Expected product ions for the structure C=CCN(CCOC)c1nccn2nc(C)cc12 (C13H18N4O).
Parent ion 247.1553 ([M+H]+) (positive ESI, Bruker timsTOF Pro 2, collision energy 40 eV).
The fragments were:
80.0376 22
105.0455 3
106.0431 3
107.0484 12
108.0563 8
120.0563 13
132.0561 15
133.0613 9
134.0716 6
147.0676 58
148.0747 100
161.0826 49
173.0826 63
175.0972 3
191.0935 2
Ion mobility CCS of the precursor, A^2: 155.2
